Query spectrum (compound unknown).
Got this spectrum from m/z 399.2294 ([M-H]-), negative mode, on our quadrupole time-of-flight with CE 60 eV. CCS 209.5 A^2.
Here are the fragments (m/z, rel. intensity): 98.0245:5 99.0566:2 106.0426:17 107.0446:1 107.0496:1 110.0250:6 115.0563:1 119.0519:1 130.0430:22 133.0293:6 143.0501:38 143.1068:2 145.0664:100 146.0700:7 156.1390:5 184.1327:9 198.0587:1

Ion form [M-H]-; neutral M computed as 399.2294 + 1.0073 = 400.2367.
Mass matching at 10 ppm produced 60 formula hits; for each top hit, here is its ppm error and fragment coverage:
C23H32N2O4 +1.2 ppm, 98%
C17H33N6O3P +3.7 ppm, 99%
C16H29FN8O3 +5.0 ppm, 100%
Rather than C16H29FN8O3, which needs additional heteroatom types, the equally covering C23H32N2O4 is selected (+1.2 ppm, RDBE 9).
What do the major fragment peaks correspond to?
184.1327 C10H18NO2-, loss of C13H13NO2
145.0664 C10H9O-, loss of C13H22N2O3
143.0501 C10H7O-, loss of C13H24N2O3
130.0430 C9H6O-, loss of C14H25N2O3
110.0250 C5H4NO2-, loss of C18H27NO2
106.0426 C7H6O-, loss of C16H25N2O3
98.0245 C4H4NO2-, loss of C19H27NO2
For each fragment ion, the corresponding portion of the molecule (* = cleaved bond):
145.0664 *c1c(CC)oc2ccccc12
143.0501 *c1c(CC)oc2ccccc12
130.0430 *Cc1oc2ccccc2c1*
110.0250 *C(=O)N1CC(*)C(O)C1
Result: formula C23H32N2O4, SMILES CCc1oc2ccccc2c1C(=O)NC1CN(C(=O)C(C)C(CC)CC)CC1O
